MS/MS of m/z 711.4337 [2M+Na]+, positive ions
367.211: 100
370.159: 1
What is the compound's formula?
C19H28N4O2
Annotated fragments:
367.211 C19H28N4NaO2+
Which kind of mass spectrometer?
Bruker timsTOF Pro 2
Energy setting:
20 eV
CCS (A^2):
259.5
